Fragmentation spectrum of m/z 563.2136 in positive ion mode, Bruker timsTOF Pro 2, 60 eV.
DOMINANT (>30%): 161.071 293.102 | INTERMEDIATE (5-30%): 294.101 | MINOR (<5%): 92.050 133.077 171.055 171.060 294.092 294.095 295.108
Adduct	[2M+Na]+
Formula	C14H14N4O2
Precursor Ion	C28H28N8NaO4+
Fragments	161.071 C9H9N2O+; 133.077 C8H9N2+
Groups	benzene ring; imidazole
Smiles	Cn1c(=O)n(Cc2noc(C3CC3)n2)c2ccccc21
Name	1-[(5-cyclopropyl-1,2,4-oxadiazol-3-yl)methyl]-3-methyl-2,3-dihydro-1H-1,3-benzodiazol-2-one
